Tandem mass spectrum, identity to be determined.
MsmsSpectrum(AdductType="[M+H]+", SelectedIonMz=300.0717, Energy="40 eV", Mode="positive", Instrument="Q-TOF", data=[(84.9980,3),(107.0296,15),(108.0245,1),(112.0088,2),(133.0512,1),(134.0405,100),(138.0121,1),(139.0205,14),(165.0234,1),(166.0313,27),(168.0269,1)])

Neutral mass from [M+H]+: 300.0717 - 1.0073 = 299.0644 Da.
Mass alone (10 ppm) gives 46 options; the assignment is C14H10FN5S, error +1.1 ppm, RDBE 12.
Fragment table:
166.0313 C6H6N4S+, loss of C8H5FN
134.0405 C8H5FN+, loss of C6H6N4S
107.0296 C7H4F+, loss of C7H7N5S
Parts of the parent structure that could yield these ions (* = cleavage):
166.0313 *Sc1ncnc2c1cnn2C
134.0405 *Cc1cc(C#N)ccc1F
107.0296 *Cc1cc(*)ccc1F
Assigned: 4-fluoro-3-[({1-methyl-1H-pyrazolo[3,4-d]pyrimidin-4-yl}sulfanyl)methyl]benzonitrile / C14H10FN5S / Cn1ncc2c(SCc3cc(C#N)ccc3F)ncnc21
